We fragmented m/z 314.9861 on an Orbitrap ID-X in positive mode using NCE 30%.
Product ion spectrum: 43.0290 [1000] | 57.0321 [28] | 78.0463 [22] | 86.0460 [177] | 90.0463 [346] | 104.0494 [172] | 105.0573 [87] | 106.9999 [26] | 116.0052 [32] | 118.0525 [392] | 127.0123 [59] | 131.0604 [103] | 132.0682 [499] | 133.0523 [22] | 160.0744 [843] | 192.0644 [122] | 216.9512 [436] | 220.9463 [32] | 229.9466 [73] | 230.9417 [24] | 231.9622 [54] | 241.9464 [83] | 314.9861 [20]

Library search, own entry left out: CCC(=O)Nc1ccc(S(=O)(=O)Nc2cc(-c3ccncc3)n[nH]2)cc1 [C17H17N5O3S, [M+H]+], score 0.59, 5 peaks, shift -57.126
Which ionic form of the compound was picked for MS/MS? [M+H]+
Neutral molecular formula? C8H7IN6
Report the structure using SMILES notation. Nc1nnnn1N=Cc1cccc(I)c1
